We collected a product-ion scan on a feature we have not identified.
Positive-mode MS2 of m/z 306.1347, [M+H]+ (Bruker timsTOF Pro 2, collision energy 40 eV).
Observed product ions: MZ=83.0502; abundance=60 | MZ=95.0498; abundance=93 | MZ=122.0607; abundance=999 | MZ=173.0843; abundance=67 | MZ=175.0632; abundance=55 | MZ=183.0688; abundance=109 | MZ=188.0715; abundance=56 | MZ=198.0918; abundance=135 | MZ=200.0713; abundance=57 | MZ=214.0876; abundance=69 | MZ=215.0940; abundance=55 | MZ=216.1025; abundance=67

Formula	C16H19NO5
Smiles	Cc1cc(NC(=O)C23CC(C(=O)O)(C2)C3)ccc1OCCO
Name	3-{[4-(2-hydroxyethoxy)-3-methylphenyl]carbamoyl}bicyclo[1.1.1]pentane-1-carboxylic acid
